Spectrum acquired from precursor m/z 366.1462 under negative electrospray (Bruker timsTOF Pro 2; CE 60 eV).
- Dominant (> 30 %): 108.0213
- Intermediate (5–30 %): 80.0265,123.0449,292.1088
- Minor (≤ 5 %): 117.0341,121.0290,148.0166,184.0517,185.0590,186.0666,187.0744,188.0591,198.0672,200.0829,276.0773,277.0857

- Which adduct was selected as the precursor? [M-H]-
- Chemical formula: C20H21N3O4
- Structural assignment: COc1cccc(OCC(=O)Nc2cc(-c3cccc(OC)c3)nn2C)c1
